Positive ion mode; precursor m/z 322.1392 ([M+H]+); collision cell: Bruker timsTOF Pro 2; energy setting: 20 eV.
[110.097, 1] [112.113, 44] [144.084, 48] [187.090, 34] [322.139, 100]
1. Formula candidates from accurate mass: C16H20FN3OS (+2.5 ppm), C18H18F3NO (-6.6 ppm), C13H16FN7O2 (-9.4 ppm); 40 CHNOPSFCl formulas within 10 ppm
2. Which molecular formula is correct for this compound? C16H20FN3OS
3. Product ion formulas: 144.084 C7H14NS+, 112.113 C7H14N+
4. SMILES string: CN1CCCC(CSc2nnc(Cc3ccccc3F)o2)C1
5. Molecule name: 3-[({5-[(2-fluorophenyl)methyl]-1,3,4-oxadiazol-2-yl}sulfanyl)methyl]-1-methylpiperidine
